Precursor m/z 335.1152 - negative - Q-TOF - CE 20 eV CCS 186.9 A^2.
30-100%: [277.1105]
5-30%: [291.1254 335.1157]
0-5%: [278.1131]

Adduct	[M-H]-
Candidate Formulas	C9H18FN8O3P (+0.4 ppm), C18H16N4O3 (+0.7 ppm), C14H24O7S (-5.3 ppm); 68 CHNOPSFCl formulas within 10 ppm
Formula	C18H16N4O3
Fragments	291.1254 C17H15N4O-; 277.1105 C16H13N4O-
Smiles	Cn1cc(-c2ccnc(C=Cc3cccc(OCC(=O)O)c3)n2)cn1
